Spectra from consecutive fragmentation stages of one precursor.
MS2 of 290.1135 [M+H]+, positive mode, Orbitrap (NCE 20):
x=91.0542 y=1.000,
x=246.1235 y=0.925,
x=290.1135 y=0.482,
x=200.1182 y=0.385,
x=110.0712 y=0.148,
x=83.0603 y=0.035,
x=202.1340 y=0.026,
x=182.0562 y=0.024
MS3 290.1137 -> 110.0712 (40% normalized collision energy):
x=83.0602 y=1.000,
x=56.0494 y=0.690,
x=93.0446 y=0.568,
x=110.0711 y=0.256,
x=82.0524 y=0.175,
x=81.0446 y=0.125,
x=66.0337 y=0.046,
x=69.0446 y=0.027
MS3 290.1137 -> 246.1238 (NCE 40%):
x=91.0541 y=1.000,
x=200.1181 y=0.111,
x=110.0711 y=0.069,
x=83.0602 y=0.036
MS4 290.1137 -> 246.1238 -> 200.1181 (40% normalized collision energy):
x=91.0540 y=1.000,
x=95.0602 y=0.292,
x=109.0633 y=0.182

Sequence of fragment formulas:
C14H16N3O4+ -(C9H8O4)-> C5H8N3+
C14H16N3O4+ -(CO2)-> C13H16N3O2+ -(CH2O2)-> C12H14N3+
FORMULA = C14H15N3O4
CLASS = Organic acids and derivatives > Carboxylic acids and derivatives > Amino acids, peptides, and analogues
NAME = Z-His-OH
SMILES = c1(CC(NC(=O)OCc2ccccc2)C(=O)O)cnc[nH]1
